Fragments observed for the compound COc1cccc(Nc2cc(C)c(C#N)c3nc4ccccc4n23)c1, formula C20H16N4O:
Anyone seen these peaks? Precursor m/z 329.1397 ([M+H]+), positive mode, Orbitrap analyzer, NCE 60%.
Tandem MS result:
big peaks [> 30 %]: m/z 196.0868 / 207.0791 / 285.1137 / 286.1214 / 314.1162
mid-size peaks [5–30 %]: m/z 169.0759 / 181.0634 / 183.0791 / 221.0949 / 271.0979 / 313.1084 / 329.1394
